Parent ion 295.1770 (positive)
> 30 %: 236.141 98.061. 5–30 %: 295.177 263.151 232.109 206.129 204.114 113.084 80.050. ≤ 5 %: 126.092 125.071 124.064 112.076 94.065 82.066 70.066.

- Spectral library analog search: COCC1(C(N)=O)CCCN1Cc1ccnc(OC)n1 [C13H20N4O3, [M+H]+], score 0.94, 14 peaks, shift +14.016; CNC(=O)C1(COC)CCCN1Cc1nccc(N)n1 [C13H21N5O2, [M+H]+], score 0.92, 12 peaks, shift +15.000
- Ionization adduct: [M+H]+
- Molecular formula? C14H22N4O3
- Peak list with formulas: 236.141 C12H18N3O2+, 204.114 C11H14N3O+, 98.061 C5H8NO+
- The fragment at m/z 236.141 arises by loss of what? C2H5NO
- Substructures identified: amide, methoxy, tertiary amine, pyrrolidine, pyrimidine
- Please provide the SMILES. CNC(=O)C1(COC)CCCN1Cc1ccnc(OC)n1
- Which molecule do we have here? 2-(methoxymethyl)-1-[(2-methoxypyrimidin-4-yl)methyl]-N-methylpyrrolidine-2-carboxamide
- Which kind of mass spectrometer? Bruker timsTOF Pro 2
- CE: stepped 20/40/60 eV
- Collision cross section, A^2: 167.8
